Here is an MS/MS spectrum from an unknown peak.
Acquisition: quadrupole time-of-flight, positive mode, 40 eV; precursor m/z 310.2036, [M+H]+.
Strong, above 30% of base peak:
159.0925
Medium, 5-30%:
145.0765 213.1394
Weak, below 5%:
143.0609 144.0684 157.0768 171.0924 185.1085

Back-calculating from [M+H]+, 310.2036 - 1.0073 yields a neutral mass of 309.1963 Da.
14 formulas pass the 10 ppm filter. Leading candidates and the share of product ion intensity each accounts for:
C15H24FN5O -0.5 ppm, 85%
C18H23N5 +3.2 ppm, 100%
C10H27N7O2S +5.3 ppm, 10%
C13H29FN3O2P -5.9 ppm, 2%
C15H27N5S -7.7 ppm, 85%
With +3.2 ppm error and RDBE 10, C18H23N5 fits the fragments better than the alternatives.
Consistent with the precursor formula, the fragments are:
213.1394 C14H17N2+, loss of C4H7N3
159.0925 C10H11N2+, loss of C8H13N3
145.0765 C9H9N2+, loss of C9H15N3
143.0609 C9H7N2+, loss of C9H17N3
Possible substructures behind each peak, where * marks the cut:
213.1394 *CC1CCCN(c2ccc(C#N)cc2C)C1
The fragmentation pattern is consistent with Cc1nc(C)n(CC2CCCN(c3ccc(C#N)cc3C)C2)n1, formula C18H23N5.
